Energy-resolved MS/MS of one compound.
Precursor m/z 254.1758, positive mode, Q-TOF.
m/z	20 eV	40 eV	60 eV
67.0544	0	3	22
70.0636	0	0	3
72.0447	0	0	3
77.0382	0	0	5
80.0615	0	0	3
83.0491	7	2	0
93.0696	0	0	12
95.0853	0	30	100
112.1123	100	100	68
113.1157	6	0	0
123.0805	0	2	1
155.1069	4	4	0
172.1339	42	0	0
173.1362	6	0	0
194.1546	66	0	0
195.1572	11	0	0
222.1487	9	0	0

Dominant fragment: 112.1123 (C7H14N+) at low energy, 95.0853 (C7H11+) at high energy.
Q: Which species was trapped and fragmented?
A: [M+H]+
Q: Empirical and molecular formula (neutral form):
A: C14H23NO3
Q: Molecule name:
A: methyl 1-cyclobutaneamido-4-methylcyclohexane-1-carboxylate
Q: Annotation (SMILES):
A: COC(=O)C1(NC(=O)C2CCC2)CCC(C)CC1
